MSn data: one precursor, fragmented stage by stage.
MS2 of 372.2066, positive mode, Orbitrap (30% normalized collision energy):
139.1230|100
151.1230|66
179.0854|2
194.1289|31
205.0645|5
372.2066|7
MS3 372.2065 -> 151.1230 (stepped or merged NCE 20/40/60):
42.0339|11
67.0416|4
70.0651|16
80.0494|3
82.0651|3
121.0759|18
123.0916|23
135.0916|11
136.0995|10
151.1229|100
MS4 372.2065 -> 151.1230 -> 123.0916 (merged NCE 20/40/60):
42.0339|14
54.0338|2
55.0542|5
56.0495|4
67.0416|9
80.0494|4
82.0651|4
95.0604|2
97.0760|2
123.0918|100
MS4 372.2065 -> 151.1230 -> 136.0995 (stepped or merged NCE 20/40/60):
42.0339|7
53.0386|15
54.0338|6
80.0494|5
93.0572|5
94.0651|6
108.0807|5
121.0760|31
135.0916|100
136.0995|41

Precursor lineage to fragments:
C16H30N5O3S+ -(C7H15N3O3S)-> C9H15N2+ -(C2H4)-> C7H11N2+
C16H30N5O3S+ -(C7H15N3O3S)-> C9H15N2+ -(CH3)-> C8H12N2+
Adduct	[M+H]+
Formula	C16H29N5O3S
Smiles	CCc1nn(C)c(CC)c1CNC(=O)N1CCC(CS(N)(=O)=O)CC1
